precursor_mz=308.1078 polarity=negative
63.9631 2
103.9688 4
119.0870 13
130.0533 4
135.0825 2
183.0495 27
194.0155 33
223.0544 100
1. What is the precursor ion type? [M-H]-
2. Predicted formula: C14H19N3O3S
3. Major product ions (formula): 183.0495 C9H11O2S-, 119.0870 C9H11-
4. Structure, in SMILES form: CCCc1ccc(S(=O)(=O)Nc2nnc(CCC)o2)cc1
5. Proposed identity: 4-propyl-N-(5-propyl-1,3,4-oxadiazol-2-yl)benzene-1-sulfonamide
6. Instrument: Bruker timsTOF Pro 2
7. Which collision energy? 40 eV
8. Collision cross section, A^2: 178.5
